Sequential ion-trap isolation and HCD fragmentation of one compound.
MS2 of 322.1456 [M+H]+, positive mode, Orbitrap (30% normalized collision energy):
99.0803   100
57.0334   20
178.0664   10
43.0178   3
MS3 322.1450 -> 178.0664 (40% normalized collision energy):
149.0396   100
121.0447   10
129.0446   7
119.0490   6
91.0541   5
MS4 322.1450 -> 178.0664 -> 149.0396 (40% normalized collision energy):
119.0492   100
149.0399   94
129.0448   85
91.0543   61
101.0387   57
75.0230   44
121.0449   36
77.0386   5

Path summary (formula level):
C17H21FNO4+ -(C7H12O3)-> C10H9FNO+ -(CH3N)-> C9H6FO+
Molecular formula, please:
C17H20FNO4
Compound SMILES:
Fc1cc2c(cc1C(=O)O)CN(C(=O)C1(C)CCCOC1)CC2
